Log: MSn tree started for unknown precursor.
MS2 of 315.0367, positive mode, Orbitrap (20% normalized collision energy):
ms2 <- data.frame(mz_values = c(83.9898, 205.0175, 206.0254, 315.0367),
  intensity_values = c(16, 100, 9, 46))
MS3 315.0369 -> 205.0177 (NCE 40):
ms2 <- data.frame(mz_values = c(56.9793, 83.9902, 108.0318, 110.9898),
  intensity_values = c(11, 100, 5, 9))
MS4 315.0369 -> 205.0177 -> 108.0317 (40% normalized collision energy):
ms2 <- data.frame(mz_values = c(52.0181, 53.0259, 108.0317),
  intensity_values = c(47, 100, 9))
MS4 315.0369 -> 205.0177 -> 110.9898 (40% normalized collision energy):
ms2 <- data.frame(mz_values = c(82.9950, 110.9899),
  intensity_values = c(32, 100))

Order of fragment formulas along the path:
C14H11N4OS2+ -(C6H6S)-> C8H5N4OS+
Question: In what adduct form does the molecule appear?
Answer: [M+H]+
Question: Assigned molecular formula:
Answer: C14H10N4OS2
Question: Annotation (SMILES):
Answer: c1ccc(SCc2nnc3sc(-c4ccco4)nn23)cc1
Question: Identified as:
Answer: 6-(furan-2-yl)-3-(phenylsulfanylmethyl)-[1,2,4]triazolo[3,4-b][1,3,4]thiadiazole
